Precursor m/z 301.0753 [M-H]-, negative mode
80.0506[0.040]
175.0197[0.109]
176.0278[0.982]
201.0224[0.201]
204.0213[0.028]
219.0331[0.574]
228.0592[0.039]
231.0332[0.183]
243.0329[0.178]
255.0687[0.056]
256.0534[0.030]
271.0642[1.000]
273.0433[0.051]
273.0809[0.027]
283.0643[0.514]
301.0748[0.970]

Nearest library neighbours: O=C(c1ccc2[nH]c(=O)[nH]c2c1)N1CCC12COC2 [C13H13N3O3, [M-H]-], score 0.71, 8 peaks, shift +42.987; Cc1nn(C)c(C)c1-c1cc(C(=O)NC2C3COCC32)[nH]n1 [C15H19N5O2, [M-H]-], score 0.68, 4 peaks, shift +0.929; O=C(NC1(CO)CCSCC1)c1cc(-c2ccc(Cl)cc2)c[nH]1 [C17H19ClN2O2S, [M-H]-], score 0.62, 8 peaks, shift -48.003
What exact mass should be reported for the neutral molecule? 302.0822
Formula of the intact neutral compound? C16H15ClN2O2
Formula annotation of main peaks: 271.0642 C15H12ClN2O-; 219.0331 C11H8ClN2O-; 176.0278 C10H7ClN-
Which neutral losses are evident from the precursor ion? CH2O (formaldehyde) to 271.0642
Contained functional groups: amide, benzene ring, aryl chloride
Candidate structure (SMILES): C1OCC12CCN2C(=O)c1cc(-c2ccc(Cl)cc2)c[nH]1
What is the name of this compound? 1-[4-(4-chlorophenyl)-1H-pyrrole-2-carbonyl]-6-oxa-1-azaspiro[3.3]heptane
Instrument: Bruker timsTOF Pro 2
Which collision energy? 20/40/60 eV combined
CCS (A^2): 175.1
